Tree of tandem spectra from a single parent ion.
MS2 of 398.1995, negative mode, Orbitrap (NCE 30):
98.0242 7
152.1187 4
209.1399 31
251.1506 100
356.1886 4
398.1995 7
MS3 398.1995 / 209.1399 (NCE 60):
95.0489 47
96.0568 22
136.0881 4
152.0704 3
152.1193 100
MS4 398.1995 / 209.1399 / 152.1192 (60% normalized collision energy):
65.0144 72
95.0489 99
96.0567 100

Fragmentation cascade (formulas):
C21H25FN5O2-, minus C11H8FNO gives C10H17N4O-, minus C2H3NO gives C8H14N3-
1. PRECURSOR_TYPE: [M-H]-
2. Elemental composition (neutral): C21H26FN5O2
3. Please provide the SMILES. CC(=O)NC(Cc1c[nH]c2cc(F)ccc12)C(=O)Nc1cc(CC(C)(C)C)[nH]n1
